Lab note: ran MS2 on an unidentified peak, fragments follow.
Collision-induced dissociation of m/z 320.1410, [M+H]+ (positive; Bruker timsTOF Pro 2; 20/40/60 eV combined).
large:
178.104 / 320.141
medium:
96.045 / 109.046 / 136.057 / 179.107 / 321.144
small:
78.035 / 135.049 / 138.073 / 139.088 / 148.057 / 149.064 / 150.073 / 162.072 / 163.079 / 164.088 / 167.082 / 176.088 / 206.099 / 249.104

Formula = C16H18FN3O3
Smiles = Cc1cc(F)ccc1N1CCCC(N2C(=O)CN(C)C2=O)C1=O
Name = 3-[1-(4-fluoro-2-methylphenyl)-2-oxopiperidin-3-yl]-1-methylimidazolidine-2,4-dione
